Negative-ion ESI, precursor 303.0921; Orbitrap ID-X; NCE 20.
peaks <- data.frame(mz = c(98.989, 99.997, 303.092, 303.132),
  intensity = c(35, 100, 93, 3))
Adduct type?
[M-H]-
What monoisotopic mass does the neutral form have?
304.0994
Formula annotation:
C14H16N4O2S
Canonical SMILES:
Cc1ccc(C(c2sc3ncnn3c2O)N2CCCC2)o1
